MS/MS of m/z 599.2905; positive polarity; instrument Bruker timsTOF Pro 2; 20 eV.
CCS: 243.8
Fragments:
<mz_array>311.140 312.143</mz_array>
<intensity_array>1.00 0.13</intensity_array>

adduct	[2M+Na]+
formula	C13H24N2O3S
precursor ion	C26H48N4NaO6S2+
fragments	311.140 C13H24N2NaO3S+
